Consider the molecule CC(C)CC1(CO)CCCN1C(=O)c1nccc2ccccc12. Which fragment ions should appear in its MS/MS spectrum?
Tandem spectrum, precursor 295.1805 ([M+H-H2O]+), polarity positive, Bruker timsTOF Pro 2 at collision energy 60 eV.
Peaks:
large (> 30 %):
128.050
medium (5–30 %):
77.038, 101.039
small (≤ 5 %):
75.022, 102.033
